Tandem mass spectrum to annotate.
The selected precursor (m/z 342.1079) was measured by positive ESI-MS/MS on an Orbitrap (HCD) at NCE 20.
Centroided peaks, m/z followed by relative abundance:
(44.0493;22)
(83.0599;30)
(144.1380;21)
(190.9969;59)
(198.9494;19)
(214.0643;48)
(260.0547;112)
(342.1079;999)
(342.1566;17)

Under [M+H]+, neutral M equals 342.1079 - 1.0073 = 341.1006 Da.
Elemental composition C15H17F2N3O2S (-1.0 ppm, RDBE 8), picked from 40 formulas within 5 ppm.
Product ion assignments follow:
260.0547 C11H12F2NO2S+, loss of C4H6N2
214.0643 C8H12N3O2S+, loss of C7H6F2
190.9969 C7H5F2O2S+, loss of C8H13N3
83.0599 C4H7N2+, loss of C11H11F2NO2S
Formula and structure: C15H17F2N3O2S; Fc1cc(S(=O)(=O)N2CCC(n3cc(C)cn3)C2)c(F)cc1C
